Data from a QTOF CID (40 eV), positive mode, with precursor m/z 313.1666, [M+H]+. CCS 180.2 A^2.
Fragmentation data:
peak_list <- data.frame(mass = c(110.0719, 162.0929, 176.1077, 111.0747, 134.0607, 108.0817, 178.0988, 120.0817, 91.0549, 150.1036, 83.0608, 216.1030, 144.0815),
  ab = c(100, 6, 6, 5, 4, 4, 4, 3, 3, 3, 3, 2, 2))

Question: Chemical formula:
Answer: C17H20N4O2
Question: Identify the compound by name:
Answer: 1-(1-methyl-1H-pyrazol-4-yl)-N-(2-methylphenyl)-6-oxopiperidine-3-carboxamide
Question: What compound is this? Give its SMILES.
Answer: c1(N2CC(C(=O)Nc3ccccc3C)CCC2=O)cnn(C)c1
